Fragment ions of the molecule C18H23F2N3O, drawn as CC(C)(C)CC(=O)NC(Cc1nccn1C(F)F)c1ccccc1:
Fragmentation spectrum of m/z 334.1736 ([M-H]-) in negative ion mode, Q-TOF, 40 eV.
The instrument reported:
- tall [over 30%]: 81.047,186.104 [C11H12N3-]
- medium [5 to 30%]: 91.030 [C5H3N2-],114.093 [C6H12NO-],169.076 [C11H9N2-],284.175 [C17H22N3O-]
Collision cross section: 179.8
